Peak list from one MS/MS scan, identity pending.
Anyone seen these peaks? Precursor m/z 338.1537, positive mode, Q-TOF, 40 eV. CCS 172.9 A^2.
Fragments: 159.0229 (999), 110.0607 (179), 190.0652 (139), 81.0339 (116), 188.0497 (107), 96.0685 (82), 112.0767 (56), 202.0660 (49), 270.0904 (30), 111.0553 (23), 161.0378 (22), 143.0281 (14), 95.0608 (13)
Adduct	[M+H]+
Formula	C16H23N3O3S
Smiles	S(=O)(=O)(c1c(C)nn(C2CCCC2)c1C)N(C)Cc1ccco1
Name	1-cyclopentyl-N-[(furan-2-yl)methyl]-N,3,5-trimethyl-1H-pyrazole-4-sulfonamide
